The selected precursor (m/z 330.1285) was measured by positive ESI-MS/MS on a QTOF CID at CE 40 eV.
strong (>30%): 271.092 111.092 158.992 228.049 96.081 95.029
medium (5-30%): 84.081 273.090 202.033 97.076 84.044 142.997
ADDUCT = [M+H]+
NEUTRAL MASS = 329.1209
CANDIDATE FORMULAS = C14H20FN3O3S (+0.9 ppm), C11H25Cl2N5S (+1.4 ppm), C14H18ClF2N5 (-2.0 ppm); 51 CHNOPSFCl formulas within 10 ppm
FORMULA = C14H20FN3O3S
FRAGMENTS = 271.092 C12H16FN2O2S+; 228.049 C10H11FNO2S+; 202.033 C8H9FNO2S+; 158.992 C6H4FO2S+; 111.092 C6H11N2+; 96.081 C6H10N+; 95.029 C6H4F+; 84.081 C5H10N+
DIAGNOSTIC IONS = 84.081 = tetrahydropyridinium (piperidine type)
GROUPS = amide; tertiary amine; sulfonamide; benzene ring; piperidine; aryl fluoride
SMILES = NC(=O)CCN1CCC(NS(=O)(=O)c2ccc(F)cc2)CC1
